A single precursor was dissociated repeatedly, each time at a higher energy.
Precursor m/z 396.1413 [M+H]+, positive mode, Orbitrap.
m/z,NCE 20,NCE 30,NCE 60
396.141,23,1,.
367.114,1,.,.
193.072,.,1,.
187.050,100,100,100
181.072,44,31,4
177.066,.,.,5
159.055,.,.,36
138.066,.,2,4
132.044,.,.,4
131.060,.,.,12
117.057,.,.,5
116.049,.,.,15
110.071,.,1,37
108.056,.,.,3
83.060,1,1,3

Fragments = 187.050 C10H7N2O2+, 181.072 C7H9N4O2+, 159.055 C9H7N2O+, 131.060 C8H7N2+, 116.049 C8H6N+, 110.071 C5H8N3+
Formula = C18H17N7O4
Smiles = N1C(=O)NC(CNC(=O)c2ccc(-n3cc[nH]c3=O)cc2)(c2nccn2C)C1=O
